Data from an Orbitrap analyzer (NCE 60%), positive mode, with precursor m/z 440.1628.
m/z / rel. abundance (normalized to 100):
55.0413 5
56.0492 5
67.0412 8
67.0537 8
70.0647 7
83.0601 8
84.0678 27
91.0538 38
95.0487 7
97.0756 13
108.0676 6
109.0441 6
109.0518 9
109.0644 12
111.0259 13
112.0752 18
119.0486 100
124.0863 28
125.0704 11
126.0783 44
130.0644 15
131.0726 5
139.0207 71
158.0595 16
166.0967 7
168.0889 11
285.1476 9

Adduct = [M+H]+
Formula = C23H25N3O4S
Smiles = CC(=O)N1CCN(c2oc(-c3ccccc3C)nc2S(=O)(=O)c2ccc(C)cc2)CC1
